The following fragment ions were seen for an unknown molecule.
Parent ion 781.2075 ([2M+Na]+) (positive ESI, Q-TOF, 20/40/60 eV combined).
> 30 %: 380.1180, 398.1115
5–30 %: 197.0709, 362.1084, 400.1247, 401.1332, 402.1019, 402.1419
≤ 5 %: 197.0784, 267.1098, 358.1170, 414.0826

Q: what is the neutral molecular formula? C18H21NO6S. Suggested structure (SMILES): c1(C(C)C)ccc(S(=O)(=O)Nc2cc(C(=O)O)cc(OC)c2OC)cc1. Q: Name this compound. 3,4-dimethoxy-5-[4-(propan-2-yl)benzenesulfonamido]benzoic acid.
